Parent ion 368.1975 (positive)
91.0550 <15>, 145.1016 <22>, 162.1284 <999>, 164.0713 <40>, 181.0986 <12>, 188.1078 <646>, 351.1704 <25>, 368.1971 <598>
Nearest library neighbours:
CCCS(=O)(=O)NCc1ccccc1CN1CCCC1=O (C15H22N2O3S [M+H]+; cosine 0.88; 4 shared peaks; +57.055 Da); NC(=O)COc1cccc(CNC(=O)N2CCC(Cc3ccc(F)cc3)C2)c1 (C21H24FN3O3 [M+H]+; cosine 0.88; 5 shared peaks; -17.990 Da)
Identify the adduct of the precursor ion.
[M+H]+
Formula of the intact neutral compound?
C21H25N3O3
Single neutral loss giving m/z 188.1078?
C9H12N2O2
Rings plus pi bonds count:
11
Write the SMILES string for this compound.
NC(=O)COc1cccc(CNC(=O)N2CCCC2Cc2ccccc2)c1
Instrument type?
Bruker timsTOF Pro 2
Energy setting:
20 eV
Collision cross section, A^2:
181.2
